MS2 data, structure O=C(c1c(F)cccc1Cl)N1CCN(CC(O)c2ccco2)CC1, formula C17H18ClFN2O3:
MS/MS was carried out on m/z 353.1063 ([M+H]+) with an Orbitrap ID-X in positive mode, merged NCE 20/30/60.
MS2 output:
strong (>30%): 156.9849 [C7H3ClFO+] 335.0957 [C17H17ClFN2O2+]
medium (5-30%): 226.0430 [C11H10ClFNO+] 292.0535 [C15H12ClFNO2+] 178.1099 [C10H14N2O+] 136.0755 [C8H10NO+]
weak (<5%): 200.0271 [C9H8ClFNO+] 353.1063 [C17H19ClFN2O3+] 253.0538 [C12H11ClFN2O+] 307.1009 [C16H17ClFN2O+] 214.0429 [C10H10ClFNO+]
